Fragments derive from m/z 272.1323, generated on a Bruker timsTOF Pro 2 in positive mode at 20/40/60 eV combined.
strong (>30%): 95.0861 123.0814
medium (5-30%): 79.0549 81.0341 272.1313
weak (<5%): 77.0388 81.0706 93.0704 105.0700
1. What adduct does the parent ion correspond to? [M+H]+
2. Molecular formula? C13H21NO3S
3. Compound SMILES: C1CC(NC(=O)C2C3CCCCC32)CS(=O)(=O)C1
4. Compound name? N-(1,1-dioxo-1lambda6-thian-3-yl)bicyclo[4.1.0]heptane-7-carboxamide
